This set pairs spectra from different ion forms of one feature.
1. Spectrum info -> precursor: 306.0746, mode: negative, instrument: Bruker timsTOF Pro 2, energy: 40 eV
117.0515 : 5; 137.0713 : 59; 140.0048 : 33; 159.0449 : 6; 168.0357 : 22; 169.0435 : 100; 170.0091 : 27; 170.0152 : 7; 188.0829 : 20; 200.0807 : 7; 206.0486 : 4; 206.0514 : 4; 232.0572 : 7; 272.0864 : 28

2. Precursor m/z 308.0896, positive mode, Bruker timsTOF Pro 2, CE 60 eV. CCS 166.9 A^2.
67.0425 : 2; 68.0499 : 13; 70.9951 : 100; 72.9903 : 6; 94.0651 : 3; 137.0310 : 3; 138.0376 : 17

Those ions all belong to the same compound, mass 307.0819 from 306.0746 as [M-H]-, 307.0823 from 308.0896 as [M+H]+.
{"formula": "C14H17N3OS2", "fragments": "from the [M-H]- precursor, 170.0091 C7H8NS2-, 169.0435 C7H9N2OS-, 168.0357 C7H8N2OS-, 140.0048 C5H4N2OS-, 137.0713 C7H9N2O-", "smiles": "CCCc1cc(O)nc(SCc2csc(C3CC3)n2)n1"}
